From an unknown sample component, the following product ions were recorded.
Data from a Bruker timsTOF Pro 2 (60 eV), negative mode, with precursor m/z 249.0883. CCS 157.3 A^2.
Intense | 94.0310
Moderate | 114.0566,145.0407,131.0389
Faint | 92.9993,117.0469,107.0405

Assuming [M-H]-, what neutral mass results? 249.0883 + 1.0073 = 250.0956 Da.
Filtering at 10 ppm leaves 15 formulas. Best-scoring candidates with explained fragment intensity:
C12H14N2O4 +0.9 ppm, 98%
C10H16F2N2OS +1.7 ppm, 74%
C9H15FN2O5 -3.7 ppm, 85%
C7H15ClN6O2 +4.3 ppm, 89%
C10H11FN6O -9.0 ppm, 95%
Top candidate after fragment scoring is C12H14N2O4 at +0.9 ppm with RDBE 7.
Main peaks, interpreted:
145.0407 C8H5N2O-, loss of C4H8O3
117.0469 C7H5N2-, loss of C5H8O4
114.0566 C5H8NO2-, loss of C7H5NO2
94.0310 C5H4NO-, loss of C7H9NO3
For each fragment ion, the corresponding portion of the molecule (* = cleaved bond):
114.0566 *N1CCCC1C(=O)O
94.0310 *n1ccccc1=O
It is (2R)-1-[2-(2-oxo-1,2-dihydropyridin-1-yl)acetyl]pyrrolidine-2-carboxylic acid, C12H14N2O4; SMILES string O=C(O)C1CCCN1C(=O)Cn1ccccc1=O.
